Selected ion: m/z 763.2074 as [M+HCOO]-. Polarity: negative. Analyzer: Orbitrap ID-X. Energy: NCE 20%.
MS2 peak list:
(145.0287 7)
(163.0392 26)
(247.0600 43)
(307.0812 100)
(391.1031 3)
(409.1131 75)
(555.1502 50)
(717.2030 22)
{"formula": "C34H38O17", "fragments": "555.1502 C28H27O12-, 409.1131 C19H21O10-, 307.0812 C15H15O7-, 247.0600 C13H11O5-, 163.0392 C9H7O3-", "diagnostic_ions": "163.0392 = coumarate", "rdbe": "16", "name": "Aloenin B", "smiles": "COc1cc(-c2c(C)cc(OC3OC(CO)C(O)C(O)C3O)cc2OC2OC(CO)C(O)C(O)C2OC(=O)C=Cc2ccc(O)cc2)oc(=O)c1", "reported_from": "Aloe vera, Aloe ferox and 2 more"}
